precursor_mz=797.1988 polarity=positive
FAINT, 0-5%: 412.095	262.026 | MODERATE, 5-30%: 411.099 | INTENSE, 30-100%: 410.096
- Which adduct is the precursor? [2M+Na]+
- What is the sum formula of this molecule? C19H18FN3O3S
- Proposed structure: c1(C(=O)NC2(c3ccc(F)cc3)CCC2)nc(S(C)(=O)=O)n2ccccc12
- Name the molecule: N-[1-(4-fluorophenyl)cyclobutyl]-3-methanesulfonylimidazo[1,5-a]pyridine-1-carboxamide
- MS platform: Bruker timsTOF Pro 2
- Collision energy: stepped 20/40/60 eV
- CCS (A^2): 260.1
